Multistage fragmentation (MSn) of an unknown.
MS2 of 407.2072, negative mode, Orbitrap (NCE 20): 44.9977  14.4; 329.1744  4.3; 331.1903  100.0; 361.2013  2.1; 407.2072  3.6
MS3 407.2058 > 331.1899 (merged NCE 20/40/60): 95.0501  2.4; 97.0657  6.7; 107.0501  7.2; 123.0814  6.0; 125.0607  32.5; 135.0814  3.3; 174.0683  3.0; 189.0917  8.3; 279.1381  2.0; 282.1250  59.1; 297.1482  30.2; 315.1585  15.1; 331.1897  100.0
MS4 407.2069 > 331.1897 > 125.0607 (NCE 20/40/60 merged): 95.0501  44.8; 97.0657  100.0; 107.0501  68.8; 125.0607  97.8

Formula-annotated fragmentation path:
C22H31O7- -(C2H4O3)-> C20H27O4- -(C13H18O2)-> C7H9O2-
ADDUCT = [M+HCOO]-
FORMULA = C21H30O5
CLASS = Steroids and steroid derivatives / Hydroxysteroids
NP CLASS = Terpenoids > Steroids
SMILES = CC12CCC(=O)C=C1CCC1C2C(O)CC2(C)C1CCC2(O)C(=O)CO
NAME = hydrocortisone
MAIN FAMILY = Hominidae
